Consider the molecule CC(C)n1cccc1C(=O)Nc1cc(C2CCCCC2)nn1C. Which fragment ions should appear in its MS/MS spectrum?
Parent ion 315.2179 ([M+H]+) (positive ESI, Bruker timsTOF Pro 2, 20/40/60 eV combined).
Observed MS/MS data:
High (over 30%)	315.2188 [C18H27N4O+], 94.0294 [C5H4NO+], 206.1296 [C11H16N3O+], 136.0764 [C8H10NO+]
Mid (5 to 30%)	124.0512 [C5H6N3O+]
Low (up to 5%)	66.0350 [C4H4N+]
Ion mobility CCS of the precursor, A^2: 188.2
